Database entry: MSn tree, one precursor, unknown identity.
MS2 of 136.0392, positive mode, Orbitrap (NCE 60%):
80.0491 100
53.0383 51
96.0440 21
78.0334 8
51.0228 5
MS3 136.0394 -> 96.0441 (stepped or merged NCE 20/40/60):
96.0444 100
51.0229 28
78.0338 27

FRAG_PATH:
C7H6NO2+ -(C2O)-> C5H6NO+
Q: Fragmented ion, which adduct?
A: [M+H-H2O]+
Q: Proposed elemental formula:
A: C7H7NO3
Q: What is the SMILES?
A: O=c1ccccn1CC(=O)O
